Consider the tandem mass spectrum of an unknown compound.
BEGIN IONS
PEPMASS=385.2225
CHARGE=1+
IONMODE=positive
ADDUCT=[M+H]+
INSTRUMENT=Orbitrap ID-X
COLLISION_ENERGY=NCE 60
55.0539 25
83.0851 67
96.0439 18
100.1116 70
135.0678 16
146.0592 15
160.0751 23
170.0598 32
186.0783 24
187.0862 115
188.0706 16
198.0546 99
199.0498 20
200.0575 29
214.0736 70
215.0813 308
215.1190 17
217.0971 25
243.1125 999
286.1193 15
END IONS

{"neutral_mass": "384.2161", "fragments": "243.1125 C14H15N2O2+, 215.0813 C12H11N2O2+, 214.0736 C12H10N2O2+, 198.0546 C12H8NO2+, 187.0862 C11H11N2O+, 170.0598 C11H8NO+, 100.1116 C6H14N+, 83.0851 C6H11+", "formula": "C21H28N4O3", "rdbe": "10", "smiles": "CCOc1ccc(-c2ccc(=O)n(CCNC(=O)NC3CCCCC3)n2)cc1"}
